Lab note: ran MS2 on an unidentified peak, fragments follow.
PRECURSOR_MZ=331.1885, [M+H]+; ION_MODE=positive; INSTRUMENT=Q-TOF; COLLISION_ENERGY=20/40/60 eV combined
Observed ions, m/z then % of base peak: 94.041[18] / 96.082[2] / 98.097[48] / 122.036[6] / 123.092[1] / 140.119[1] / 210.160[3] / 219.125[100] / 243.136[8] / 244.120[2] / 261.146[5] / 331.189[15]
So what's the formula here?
C16H22N6O2
What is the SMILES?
CC(C)c1nc(C2CCCCCN2C(=O)c2nccnc2N)no1
